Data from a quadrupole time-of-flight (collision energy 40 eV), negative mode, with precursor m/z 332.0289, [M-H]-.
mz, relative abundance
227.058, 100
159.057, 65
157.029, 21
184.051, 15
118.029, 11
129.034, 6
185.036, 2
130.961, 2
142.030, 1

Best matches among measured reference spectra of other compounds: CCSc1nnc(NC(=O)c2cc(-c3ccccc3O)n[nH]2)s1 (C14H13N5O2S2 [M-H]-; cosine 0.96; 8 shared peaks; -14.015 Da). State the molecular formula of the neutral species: C13H11N5O2S2. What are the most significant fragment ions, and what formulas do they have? 184.051 C10H6N3O-; 159.057 C9H7N2O-. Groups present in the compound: amide; phenol; thioether; benzene ring; pyrazole. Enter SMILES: C(=O)(Nc1nnc(SC)s1)c1cc(-c2ccccc2O)n[nH]1. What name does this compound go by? 3-(2-hydroxyphenyl)-N-[5-(methylsulfanyl)-1,3,4-thiadiazol-2-yl]-1H-pyrazole-5-carboxamide.
